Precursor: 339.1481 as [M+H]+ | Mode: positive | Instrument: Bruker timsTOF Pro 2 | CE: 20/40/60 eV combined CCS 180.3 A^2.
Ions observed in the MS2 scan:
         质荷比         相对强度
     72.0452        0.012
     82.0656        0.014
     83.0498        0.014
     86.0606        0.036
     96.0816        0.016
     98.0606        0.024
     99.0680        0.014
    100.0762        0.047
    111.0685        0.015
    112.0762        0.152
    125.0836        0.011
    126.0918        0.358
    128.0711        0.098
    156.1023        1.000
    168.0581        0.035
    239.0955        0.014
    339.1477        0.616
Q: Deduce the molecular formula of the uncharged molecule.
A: C17H23ClN2O3
Q: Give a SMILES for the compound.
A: Cc1cc(C)c(NC(=O)CN2CCOC3COCCC32)c(Cl)c1
Q: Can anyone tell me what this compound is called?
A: rac-2-[(4aR,8aR)-octahydropyrano[3,4-b][1,4]oxazin-1-yl]-N-(2-chloro-4,6-dimethylphenyl)acetamide
